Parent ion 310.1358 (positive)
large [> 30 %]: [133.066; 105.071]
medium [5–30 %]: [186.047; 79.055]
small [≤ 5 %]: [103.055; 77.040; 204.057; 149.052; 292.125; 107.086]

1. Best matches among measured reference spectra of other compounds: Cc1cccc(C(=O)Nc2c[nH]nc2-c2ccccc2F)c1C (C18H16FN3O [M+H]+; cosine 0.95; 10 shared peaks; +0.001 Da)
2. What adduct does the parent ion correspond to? [M+H]+
3. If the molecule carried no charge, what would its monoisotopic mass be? 309.1277
4. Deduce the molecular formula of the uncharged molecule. C18H16FN3O
5. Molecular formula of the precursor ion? C18H17FN3O+
6. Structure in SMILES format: Cc1ccc(C(=O)Nc2c[nH]nc2-c2ccccc2F)c(C)c1
7. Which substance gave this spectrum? N-[3-(2-fluorophenyl)-1H-pyrazol-4-yl]-2,4-dimethylbenzamide
8. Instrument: Bruker timsTOF Pro 2
9. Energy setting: 40 eV
10. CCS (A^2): 179.3
